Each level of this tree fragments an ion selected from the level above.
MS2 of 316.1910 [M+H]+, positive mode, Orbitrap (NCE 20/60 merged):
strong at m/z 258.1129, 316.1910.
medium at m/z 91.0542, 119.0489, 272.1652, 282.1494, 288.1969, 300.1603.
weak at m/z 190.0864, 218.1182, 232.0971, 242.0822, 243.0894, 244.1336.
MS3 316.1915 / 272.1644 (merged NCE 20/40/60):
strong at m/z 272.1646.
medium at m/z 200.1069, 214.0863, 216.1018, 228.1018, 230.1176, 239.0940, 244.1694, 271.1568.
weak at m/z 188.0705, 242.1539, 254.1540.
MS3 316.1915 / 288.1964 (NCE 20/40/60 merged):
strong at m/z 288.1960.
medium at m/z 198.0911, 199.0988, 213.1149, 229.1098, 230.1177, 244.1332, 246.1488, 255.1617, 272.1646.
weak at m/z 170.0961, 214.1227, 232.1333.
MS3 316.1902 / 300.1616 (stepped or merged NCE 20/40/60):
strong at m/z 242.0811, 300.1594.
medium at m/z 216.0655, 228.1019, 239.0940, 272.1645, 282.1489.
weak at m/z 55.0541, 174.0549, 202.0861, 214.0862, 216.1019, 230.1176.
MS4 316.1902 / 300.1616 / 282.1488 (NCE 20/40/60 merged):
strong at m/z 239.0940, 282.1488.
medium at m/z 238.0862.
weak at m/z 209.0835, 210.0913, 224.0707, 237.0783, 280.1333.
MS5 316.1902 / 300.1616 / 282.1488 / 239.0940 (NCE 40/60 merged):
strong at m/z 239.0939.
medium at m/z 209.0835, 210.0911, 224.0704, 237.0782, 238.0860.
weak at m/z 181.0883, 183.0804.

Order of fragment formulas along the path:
C19H26NO3+, minus C2H4O gives C17H22NO2+
C19H26NO3+, minus CO gives C18H26NO2+
C19H26NO3+, minus CH4 gives C18H22NO3+, minus H2O gives C18H20NO2+, minus C3H7 gives C15H13NO2+
1. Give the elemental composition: C19H25NO3
2. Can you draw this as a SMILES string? COc1cc2c(cc1OC)C1=CC(=O)C(CC(C)C)CN1CC2
